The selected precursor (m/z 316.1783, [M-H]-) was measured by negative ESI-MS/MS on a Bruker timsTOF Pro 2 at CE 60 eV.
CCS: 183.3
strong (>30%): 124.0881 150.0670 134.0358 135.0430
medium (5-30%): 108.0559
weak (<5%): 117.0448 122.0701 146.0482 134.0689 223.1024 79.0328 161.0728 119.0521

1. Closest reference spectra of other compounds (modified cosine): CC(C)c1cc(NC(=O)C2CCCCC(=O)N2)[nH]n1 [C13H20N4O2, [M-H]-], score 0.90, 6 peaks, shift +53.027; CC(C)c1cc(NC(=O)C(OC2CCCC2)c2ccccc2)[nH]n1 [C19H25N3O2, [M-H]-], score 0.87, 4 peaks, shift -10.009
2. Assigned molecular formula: C16H23N5O2
3. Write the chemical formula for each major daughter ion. 150.0670 C7H8N3O-; 134.0358 C6H4N3O-; 124.0881 C6H10N3-; 108.0559 C5H6N3-
4. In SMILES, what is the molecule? Cc1c(C2OCCC2C(=O)Nc2cc(C(C)C)n[nH]2)cnn1C
5. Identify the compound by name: (2S,3S)-2-(1,5-dimethyl-1H-pyrazol-4-yl)-N-[3-(propan-2-yl)-1H-pyrazol-5-yl]oxolane-3-carboxamide
